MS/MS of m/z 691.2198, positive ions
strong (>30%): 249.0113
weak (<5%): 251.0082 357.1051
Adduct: [2M+Na]+
Formula: C17H19FN2O2S
Smiles: O=S(=O)(c1c[nH]c2cccc(F)c12)N1CC2(CCC2)C1C1CC1
Name: 3-({1-cyclopropyl-2-azaspiro[3.3]heptan-2-yl}sulfonyl)-4-fluoro-1H-indole
Instrument: Bruker timsTOF Pro 2
Collision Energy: 60 eV
Ccs: 255.0
